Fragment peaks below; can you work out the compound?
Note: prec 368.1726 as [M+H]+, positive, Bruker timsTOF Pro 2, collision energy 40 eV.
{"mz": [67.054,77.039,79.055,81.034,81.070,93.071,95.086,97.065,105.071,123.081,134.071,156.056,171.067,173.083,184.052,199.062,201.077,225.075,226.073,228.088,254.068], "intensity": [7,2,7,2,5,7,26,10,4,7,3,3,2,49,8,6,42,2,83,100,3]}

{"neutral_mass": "367.1644", "formula": "C19H21N5O3", "rdbe": "12", "smiles": "O=C(CCC1CCOCC1)Nc1ccc(-n2ncc3c(=O)[nH]cnc32)cc1"}
